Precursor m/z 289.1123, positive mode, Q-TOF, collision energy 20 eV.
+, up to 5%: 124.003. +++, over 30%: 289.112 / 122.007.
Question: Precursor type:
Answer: [M+H]+
Question: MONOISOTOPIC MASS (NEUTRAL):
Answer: 288.1045
Question: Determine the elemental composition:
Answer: C14H16N4OS
Question: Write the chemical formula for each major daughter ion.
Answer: 122.007 C6H4NS+
Question: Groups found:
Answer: nitrile; thiophene
Question: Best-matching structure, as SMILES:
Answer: N#Cc1csc(CNc2nnc(CC3CCCC3)o2)c1
